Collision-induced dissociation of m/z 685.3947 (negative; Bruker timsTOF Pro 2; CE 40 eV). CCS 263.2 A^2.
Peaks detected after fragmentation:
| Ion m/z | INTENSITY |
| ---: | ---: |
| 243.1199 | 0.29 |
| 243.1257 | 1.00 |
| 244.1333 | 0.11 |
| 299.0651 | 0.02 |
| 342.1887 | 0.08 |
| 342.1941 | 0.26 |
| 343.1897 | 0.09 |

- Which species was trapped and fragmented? [2M-H]-
- What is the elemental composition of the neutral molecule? C18H25N5O2
- Any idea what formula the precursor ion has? C36H49N10O4-
- Fragmentation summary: 342.1941 C18H24N5O2-; 243.1257 C13H15N4O-
- SMILES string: CC(C)CNC(=O)N1CCCC(C(=O)Nc2cccc3[nH]cnc23)C1
